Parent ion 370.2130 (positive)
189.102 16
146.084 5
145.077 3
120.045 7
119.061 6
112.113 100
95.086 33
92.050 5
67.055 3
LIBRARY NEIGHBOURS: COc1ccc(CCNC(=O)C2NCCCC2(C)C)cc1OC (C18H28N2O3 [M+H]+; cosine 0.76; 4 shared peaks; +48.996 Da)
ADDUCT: [M+H]+
NEUTRAL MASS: 369.2052
FORMULA: C21H27N3O3
PRECURSOR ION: C21H28N3O3+
FRAGMENTS: 189.102 C11H13N2O+, 112.113 C7H14N+, 95.086 C7H11+
SMILES: C(=O)(Nc1cccc(-c2nc(C)c(C)o2)c1)C1(NC(C)=O)CCC(C)CC1
INSTRUMENT: Bruker timsTOF Pro 2
COLLISION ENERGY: 60 eV
CCS: 201.0
